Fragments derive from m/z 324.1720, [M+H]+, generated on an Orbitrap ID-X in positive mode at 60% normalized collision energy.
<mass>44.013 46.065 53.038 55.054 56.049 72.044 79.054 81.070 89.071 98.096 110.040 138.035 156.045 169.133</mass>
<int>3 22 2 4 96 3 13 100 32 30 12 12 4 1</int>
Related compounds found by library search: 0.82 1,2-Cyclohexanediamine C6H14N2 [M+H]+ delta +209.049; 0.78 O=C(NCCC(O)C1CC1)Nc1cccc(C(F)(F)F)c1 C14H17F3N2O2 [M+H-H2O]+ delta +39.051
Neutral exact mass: 323.1645
Formulas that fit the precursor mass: C16H22FN3O3 (+0.6 ppm), C9H22FN9OS (-1.5 ppm), C12H21N9S (+2.0 ppm), C14H27FNO4P (-4.5 ppm); 14 CHNOPSFCl formulas within 5 ppm
Elemental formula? C16H22FN3O3
Compound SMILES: CCNC(=O)NC1CCCC(OC(=O)Nc2ccc(F)cc2)C1
